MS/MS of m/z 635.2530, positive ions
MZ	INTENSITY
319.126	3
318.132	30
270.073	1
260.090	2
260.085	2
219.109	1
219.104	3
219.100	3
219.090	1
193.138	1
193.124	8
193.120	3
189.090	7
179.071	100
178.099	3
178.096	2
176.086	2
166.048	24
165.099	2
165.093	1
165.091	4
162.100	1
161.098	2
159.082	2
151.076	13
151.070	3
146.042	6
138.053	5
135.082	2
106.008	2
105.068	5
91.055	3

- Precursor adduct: [2M+H]+
- State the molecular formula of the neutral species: C15H18F3NO3
- Assign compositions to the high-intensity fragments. 318.132 C15H19F3NO3+, 166.048 C6H7F3NO+, 138.053 C5H7F3N+, 105.068 C8H9+
- Unsaturation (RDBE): 6
- Proposed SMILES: C=CCN(CC(F)(F)F)C(=O)c1cc(OC)c(C)c(OC)c1
- Which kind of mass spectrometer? Bruker timsTOF Pro 2
- Collision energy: 60 eV
- Collision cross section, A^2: 234.2
